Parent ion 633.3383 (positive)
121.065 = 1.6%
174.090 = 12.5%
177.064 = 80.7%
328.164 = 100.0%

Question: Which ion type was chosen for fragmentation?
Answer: [2M+Na]+
Question: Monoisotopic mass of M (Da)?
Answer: 305.1739
Question: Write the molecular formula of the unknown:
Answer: C16H23N3O3
Question: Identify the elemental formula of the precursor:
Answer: C32H46N6NaO6+
Question: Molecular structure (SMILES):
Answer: COc1ccccc1CN(C)C(=O)NC1CCCCNC1=O
Question: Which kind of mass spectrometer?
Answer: Bruker timsTOF Pro 2
Question: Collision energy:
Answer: 60 eV
Question: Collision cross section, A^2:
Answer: 247.0
